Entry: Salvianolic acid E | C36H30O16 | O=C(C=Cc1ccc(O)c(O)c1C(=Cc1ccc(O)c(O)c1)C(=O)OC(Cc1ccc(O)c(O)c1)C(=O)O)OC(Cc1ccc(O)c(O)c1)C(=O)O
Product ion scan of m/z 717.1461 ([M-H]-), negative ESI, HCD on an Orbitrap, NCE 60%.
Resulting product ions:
- +++, 30-100%: 109.0288 [C6H5O2-] 185.0234 [C11H5O3-] 249.0546 [C16H9O3-] 277.0496 [C17H9O4-] 279.0287 293.0444 [C17H9O5-] 295.0601 [C17H11O5-] 321.0393 [C18H9O6-]
- ++, 5-30%: 135.0443 [C8H7O2-] 186.0312 [C11H6O3-] 265.0494 [C16H9O4-] 280.0366
